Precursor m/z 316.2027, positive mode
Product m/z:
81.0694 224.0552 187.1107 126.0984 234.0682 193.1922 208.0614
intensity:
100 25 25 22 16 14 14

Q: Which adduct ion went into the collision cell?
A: [M+H]+
Q: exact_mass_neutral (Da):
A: 315.1947
Q: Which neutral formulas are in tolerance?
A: C18H25N3O2 (+2.4 ppm), C8H26FN9OS (-3.4 ppm), C8H23F2N9O2 (+3.6 ppm); 18 CHNOPSFCl formulas within 10 ppm
Q: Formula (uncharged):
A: C18H25N3O2
Q: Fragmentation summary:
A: 208.0614 C13H8N2O+, 187.1107 C13H15O+, 81.0694 C6H9+
Q: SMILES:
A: Cc1c(C(NCCN2CCNC2=O)C(C)C)oc2ccccc12
Q: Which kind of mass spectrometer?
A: Bruker timsTOF Pro 2
Q: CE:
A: stepped 20/40/60 eV
Q: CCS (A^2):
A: 252.8
